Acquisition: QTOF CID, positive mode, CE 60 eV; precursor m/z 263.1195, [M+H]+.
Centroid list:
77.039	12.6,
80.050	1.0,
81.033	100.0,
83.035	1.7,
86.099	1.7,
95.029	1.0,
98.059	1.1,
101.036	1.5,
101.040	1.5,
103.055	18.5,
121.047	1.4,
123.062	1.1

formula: C14H15FN2O2
name: 1-[2-(2-fluorophenyl)ethyl]-3-[(furan-2-yl)methyl]urea
smiles: O=C(NCCc1ccccc1F)NCc1ccco1
